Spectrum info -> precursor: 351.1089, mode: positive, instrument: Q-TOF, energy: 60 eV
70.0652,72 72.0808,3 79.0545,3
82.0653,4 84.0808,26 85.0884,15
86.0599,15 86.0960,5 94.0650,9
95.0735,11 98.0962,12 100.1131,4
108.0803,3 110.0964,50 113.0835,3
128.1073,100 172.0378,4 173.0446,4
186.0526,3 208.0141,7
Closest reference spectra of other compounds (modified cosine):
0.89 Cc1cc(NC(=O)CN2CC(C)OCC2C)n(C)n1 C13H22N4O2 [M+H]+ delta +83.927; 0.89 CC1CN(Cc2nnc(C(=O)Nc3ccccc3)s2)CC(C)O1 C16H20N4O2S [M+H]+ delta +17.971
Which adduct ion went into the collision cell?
[M+H]+
Formula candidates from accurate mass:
C11H14N10O2S (-1.6 ppm), C15H18ClF3N2O2 (+2.1 ppm), C19H10N8 (-3.5 ppm); 103 CHNOPSFCl formulas within 10 ppm
Empirical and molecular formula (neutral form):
C15H18ClF3N2O2
What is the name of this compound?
N-[4-chloro-3-(trifluoromethyl)phenyl]-2-(2,6-dimethylmorpholin-4-yl)acetamide
Structure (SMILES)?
CC1CN(CC(=O)Nc2ccc(Cl)c(C(F)(F)F)c2)CC(C)O1
